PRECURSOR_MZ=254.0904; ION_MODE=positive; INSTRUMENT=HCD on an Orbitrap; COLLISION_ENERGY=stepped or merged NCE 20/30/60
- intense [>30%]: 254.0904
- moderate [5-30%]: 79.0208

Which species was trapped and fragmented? [M+Na]+
Formula: C12H13N3O2
